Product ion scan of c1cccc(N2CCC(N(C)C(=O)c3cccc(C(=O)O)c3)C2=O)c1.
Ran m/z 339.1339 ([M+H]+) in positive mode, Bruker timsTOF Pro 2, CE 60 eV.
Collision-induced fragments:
75.0237 (5, C6H3+), 93.0343 (14, C6H5O+), 103.0184 (6, C7H3O+), 106.0662 (10, C7H8N+), 121.0294 (100, C7H5O2+), 139.0400 (2), 149.0253 (60, C8H5O3+)
